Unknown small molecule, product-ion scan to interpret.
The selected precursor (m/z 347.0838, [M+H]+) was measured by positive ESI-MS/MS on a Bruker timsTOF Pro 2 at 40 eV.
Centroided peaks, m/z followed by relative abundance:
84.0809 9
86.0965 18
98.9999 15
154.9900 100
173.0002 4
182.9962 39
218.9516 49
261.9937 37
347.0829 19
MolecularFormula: C14H19ClN2O4S. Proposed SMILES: COC(=O)c1ccc(S(=O)(=O)NCCN2CCCC2)cc1Cl.
